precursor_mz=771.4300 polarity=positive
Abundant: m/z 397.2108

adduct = [2M+Na]+
formula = C21H30N2O4
fragments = 397.2108 C21H30N2NaO4+
instrument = Bruker timsTOF Pro 2
collision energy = 20/40/60 eV combined
ccs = 281.3
